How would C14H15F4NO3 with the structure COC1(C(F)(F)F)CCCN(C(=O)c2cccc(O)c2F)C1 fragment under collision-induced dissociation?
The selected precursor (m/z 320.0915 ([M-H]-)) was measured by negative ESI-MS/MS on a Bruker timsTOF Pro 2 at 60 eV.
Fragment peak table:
mz,intensity,formula
91.019,190,C6H3O-
110.018,999,
146.025,369,C8H4NO2-
164.015,140,C8H3FNO2-
180.046,185,
199.045,133,
200.052,133,C12H7FNO-
228.049,156,
CCS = 167.0
